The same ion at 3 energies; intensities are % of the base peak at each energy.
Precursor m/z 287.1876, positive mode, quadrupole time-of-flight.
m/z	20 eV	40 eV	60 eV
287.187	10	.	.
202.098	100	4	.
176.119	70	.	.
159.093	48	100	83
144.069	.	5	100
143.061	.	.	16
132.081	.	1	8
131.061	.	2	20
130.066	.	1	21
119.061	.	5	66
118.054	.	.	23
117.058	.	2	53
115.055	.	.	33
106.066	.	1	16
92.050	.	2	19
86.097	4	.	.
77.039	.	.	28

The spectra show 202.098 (C11H12N3O+) as the strongest signal at low energy, with 144.069 (C9H8N2+) taking its place at high energy.
Q: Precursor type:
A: [M+H]+
Q: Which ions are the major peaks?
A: 202.098 C11H12N3O+; 176.119 C10H14N3+; 159.093 C10H11N2+; 144.069 C9H8N2+; 143.061 C9H7N2+; 131.061 C8H7N2+; 130.066 C9H8N+; 119.061 C7H7N2+
Q: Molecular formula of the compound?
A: C16H22N4O
Q: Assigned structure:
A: Cn1nc(CCNC(=O)NC2CCCC2)c2ccccc21
